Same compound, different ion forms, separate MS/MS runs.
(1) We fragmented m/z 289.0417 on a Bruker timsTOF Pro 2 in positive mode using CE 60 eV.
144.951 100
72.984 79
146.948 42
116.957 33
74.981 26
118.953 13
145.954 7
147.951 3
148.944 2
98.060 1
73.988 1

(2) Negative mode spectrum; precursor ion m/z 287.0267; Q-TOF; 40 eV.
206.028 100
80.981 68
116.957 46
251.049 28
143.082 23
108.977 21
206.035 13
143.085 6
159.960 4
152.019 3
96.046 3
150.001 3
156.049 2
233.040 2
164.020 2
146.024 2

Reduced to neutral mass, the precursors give 288.0344 from 289.0417 as [M+H]+, 288.0340 from 287.0267 as [M-H]-.
Q: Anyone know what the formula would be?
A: C11H13ClN2O3S
Q: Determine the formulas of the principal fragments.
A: from the [M+H]+ precursor, 144.951 C5H2ClOS+, 116.957 C4H2ClS+
Q: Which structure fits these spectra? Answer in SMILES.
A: NC(=O)C1(O)CCN(C(=O)c2ccc(Cl)s2)CC1
